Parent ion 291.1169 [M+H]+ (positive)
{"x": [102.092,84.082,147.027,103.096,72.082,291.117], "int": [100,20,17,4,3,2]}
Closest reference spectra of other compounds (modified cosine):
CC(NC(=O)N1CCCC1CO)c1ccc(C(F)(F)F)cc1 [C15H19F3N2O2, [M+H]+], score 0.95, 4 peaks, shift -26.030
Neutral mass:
290.1089
Determine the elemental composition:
C15H18N2O2S
Can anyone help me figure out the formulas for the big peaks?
147.027 C9H7S+, 102.092 C5H12NO+, 84.082 C5H10N+
Structure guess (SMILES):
O=C(NCc1cc2ccccc2s1)NC1(CCO)CC1
What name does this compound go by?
1-[(1-benzothiophen-2-yl)methyl]-3-[1-(2-hydroxyethyl)cyclopropyl]urea
Instrument:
Bruker timsTOF Pro 2
Energy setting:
20 eV
CCS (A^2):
240.3
